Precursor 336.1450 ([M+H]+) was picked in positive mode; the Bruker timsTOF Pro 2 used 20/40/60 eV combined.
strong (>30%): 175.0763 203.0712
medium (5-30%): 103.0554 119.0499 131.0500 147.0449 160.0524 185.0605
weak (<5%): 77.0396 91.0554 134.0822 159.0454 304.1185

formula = C17H21NO6
smiles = COCCN(CC(=O)O)C(=O)C1CC1c1ccc2c(c1)OCCO2
